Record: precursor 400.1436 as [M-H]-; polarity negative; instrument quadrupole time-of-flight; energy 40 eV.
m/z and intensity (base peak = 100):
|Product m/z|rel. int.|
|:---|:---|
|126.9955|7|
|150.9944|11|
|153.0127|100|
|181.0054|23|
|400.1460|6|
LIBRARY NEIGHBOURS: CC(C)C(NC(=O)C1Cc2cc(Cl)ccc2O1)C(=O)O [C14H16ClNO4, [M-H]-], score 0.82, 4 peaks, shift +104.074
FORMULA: C21H24ClN3O3
PRECURSOR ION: C21H23ClN3O3-
FRAGMENTS: 181.0054 C9H6ClO2-; 153.0127 C8H6ClO-; 150.9944 C8H4ClO-; 126.9955 C6H4ClO-
SMILES: CC1CN(c2ccc(CNC(=O)C3Cc4cc(Cl)ccc4O3)cn2)CC(C)O1
